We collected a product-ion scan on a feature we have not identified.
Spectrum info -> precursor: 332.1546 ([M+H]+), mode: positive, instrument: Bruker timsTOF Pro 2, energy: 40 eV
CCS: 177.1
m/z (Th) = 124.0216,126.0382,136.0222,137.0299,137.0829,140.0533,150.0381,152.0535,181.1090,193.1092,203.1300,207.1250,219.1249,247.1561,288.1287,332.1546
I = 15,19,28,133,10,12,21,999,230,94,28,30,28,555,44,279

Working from [M+H]+: M = 332.1546 - 1.0073 = 331.1473 Da.
42 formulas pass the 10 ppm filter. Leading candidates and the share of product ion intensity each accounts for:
C13H22FN5O2S -1.5 ppm, 100%
C16H21N5OS +1.9 ppm, 100%
C13H25N5OS2 -8.2 ppm, 71%
Coverage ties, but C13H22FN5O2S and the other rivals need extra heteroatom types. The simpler C16H21N5OS is right (+1.9 ppm; RDBE 9).
Interpreting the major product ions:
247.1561 C13H19N4O+, loss of C3H3NS
193.1092 C9H13N4O+, loss of C7H9NS
181.1090 C8H13N4O+, loss of C8H9NS
152.0535 C8H10NS+, loss of C8H12N4O
137.0299 C7H7NS+, loss of C9H15N4O
Everything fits c1nc(N2CCOCC2)cc(N2CCCC(c3nccs3)C2)n1, a C16H21N5OS molecule.
